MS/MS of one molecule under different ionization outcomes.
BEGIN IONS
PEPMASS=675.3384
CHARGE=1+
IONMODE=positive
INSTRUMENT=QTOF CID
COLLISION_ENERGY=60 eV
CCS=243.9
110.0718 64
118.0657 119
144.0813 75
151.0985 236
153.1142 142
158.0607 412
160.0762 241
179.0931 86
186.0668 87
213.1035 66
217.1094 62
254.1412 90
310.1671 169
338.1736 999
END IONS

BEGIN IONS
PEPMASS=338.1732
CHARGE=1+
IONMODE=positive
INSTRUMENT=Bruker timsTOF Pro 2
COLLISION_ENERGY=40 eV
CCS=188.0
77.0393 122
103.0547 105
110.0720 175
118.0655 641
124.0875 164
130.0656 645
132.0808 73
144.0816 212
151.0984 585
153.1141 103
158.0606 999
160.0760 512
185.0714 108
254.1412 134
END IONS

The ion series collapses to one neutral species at 337.1656 from 675.3384 as [2M+H]+; 337.1659 from 338.1732 as [M+H]+.
formula	C17H19N7O
fragments	from the [2M+H]+ precursor, 338.1736 C17H20N7O+, 186.0668 C10H8N3O+, 179.0931 C8H11N4O+, 153.1142 C7H13N4+, 151.0985 C7H11N4+
smiles	n1nn(-c2ccccc2)c(C)c1C(=O)N1CCn2c(CC)nnc2C1
